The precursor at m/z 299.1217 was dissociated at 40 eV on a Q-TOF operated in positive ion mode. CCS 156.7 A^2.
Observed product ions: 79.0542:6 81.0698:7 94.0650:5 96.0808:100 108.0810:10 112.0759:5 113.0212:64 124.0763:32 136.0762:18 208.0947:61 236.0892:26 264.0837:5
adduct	[M+H]+
formula	C11H17F3N2O4
smiles	NC(=O)CC1(O)CCCN(C(=O)COCC(F)(F)F)C1
name	2-{3-hydroxy-1-[2-(2,2,2-trifluoroethoxy)acetyl]piperidin-3-yl}acetamide
